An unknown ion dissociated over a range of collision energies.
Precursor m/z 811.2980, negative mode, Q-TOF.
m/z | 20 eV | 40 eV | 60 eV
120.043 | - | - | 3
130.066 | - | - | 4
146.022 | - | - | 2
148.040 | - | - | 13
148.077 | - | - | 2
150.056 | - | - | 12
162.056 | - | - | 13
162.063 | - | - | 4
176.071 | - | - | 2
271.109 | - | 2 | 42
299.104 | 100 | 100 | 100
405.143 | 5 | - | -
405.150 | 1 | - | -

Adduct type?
[2M-H]-
Note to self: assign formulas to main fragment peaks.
299.104 C16H15N2O4-; 271.109 C15H15N2O3-; 162.056 C9H8NO2-; 150.056 C8H8NO2-; 148.040 C8H6NO2-
Assigned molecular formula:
C23H22N2O5
Please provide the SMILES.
CC1Oc2ccccc2N(CC(=O)N(Cc2ccc(O)cc2)Cc2ccco2)C1=O
